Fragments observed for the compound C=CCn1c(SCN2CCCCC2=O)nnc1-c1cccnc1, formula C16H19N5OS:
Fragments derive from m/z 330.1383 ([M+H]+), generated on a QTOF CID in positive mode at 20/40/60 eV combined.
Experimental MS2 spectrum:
+++ [>30%]: m/z 112.0762, 84.0811
++ [5-30%]: m/z 231.0703
+ [<5%]: m/z 330.1384, 132.0560, 105.0451
CCS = 176.3
